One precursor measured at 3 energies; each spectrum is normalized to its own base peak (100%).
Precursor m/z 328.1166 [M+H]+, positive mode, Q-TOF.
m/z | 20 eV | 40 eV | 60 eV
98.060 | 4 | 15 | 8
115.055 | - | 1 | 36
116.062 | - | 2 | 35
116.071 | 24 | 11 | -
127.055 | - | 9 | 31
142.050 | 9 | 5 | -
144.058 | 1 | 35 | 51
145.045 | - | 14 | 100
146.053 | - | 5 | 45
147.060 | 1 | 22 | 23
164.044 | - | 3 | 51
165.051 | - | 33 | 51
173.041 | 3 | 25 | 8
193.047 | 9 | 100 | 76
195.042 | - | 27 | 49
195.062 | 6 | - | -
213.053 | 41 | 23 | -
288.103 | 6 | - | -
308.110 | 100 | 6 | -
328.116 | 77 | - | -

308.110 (C16H16F2NO3+) rules the low-energy spectrum, and 145.045 (C10H6F+) rules the high-energy one.
Annotated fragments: 308.110 C16H16F2NO3+; 213.053 C11H8F3O+; 195.042 C11H6F3+; 165.051 C10H7F2+; 164.044 C10H6F2+; 147.060 C10H8F+; 146.053 C10H7F+; 145.045 C10H6F+. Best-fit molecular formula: C16H16F3NO3. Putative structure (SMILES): O=C(O)C1CCN(C(=O)C2CC2c2ccccc2C(F)(F)F)C1. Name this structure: 1-{2-[2-(trifluoromethyl)phenyl]cyclopropanecarbonyl}pyrrolidine-3-carboxylic acid.
